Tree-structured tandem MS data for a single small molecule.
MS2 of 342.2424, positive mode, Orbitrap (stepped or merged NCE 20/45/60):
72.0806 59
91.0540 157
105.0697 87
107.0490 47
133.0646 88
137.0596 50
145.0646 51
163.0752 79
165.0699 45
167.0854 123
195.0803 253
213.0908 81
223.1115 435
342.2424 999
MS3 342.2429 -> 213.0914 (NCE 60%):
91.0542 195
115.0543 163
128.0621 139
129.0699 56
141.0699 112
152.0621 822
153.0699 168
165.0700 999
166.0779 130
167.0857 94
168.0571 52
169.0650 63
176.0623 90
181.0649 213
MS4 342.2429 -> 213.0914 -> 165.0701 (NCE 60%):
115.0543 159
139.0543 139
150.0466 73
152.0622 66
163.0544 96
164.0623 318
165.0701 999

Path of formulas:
C22H32NO2+ -(C8H19N)-> C14H13O2+ -(CH4O2)-> C13H9+
adduct: [M+H]+
formula: C22H31NO2
class: Diphenylmethanes
smiles: CC(C)N(CCC(c1ccccc1)c1cc(CO)ccc1O)C(C)C
name: Desfesoterodine
